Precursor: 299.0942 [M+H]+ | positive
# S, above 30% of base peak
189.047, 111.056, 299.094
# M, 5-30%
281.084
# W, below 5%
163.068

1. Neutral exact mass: 298.0866
2. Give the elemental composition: C15H11FN4O2
3. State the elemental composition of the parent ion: C15H12FN4O2+
4. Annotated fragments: 281.084 C15H10FN4O+, 189.047 C10H6FN2O+
5. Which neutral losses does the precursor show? H2O (water) to 281.084
6. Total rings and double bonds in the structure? 12
7. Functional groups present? amide; benzene ring; pyridine; pyrazole; aryl fluoride
8. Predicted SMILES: O=C(Nc1ncccc1O)c1c[nH]nc1-c1ccccc1F
9. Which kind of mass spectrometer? Bruker timsTOF Pro 2
10. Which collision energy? 20 eV
11. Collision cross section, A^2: 163.1
